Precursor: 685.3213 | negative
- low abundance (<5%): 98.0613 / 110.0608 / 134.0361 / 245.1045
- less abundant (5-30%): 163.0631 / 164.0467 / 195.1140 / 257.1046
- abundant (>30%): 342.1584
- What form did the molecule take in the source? [2M-H]-
- Based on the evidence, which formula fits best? C17H21N5O3
- Can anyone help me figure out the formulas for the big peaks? 342.1584 C17H20N5O3-; 257.1046 C13H13N4O2-; 195.1140 C10H15N2O2-; 163.0631 C7H7N4O-; 98.0613 C5H8NO-
- Functional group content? amide, piperidine, furan
- Structural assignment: C1CCC(C(=O)NCc2nc(-c3ccco3)n[nH]2)CN1C(=O)C1CC1
- MS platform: Bruker timsTOF Pro 2
- Which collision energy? 60 eV
- CCS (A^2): 251.7
